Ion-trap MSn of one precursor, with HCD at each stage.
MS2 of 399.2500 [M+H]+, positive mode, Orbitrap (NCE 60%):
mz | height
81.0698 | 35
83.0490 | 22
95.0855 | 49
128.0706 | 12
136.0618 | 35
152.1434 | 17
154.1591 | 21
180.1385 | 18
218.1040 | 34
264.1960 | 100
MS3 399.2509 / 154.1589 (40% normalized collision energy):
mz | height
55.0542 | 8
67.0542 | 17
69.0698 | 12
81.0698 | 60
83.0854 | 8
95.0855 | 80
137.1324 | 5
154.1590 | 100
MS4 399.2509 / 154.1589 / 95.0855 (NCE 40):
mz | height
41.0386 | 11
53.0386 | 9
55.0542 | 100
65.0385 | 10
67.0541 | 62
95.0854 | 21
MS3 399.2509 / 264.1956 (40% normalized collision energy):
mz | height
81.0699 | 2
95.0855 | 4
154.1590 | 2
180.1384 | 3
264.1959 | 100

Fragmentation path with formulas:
C21H31N6O2+, minus C11H11N5O2 gives C10H20N+, minus C3H9N gives C7H11+
C21H31N6O2+, minus C5H5N5 gives C16H26NO2+
Formula: C21H30N6O2
Smiles: C1(C(=O)N2CCCC3(CCCCC3)C2)CCC(Cn2cnc3c(N)ncnc32)O1
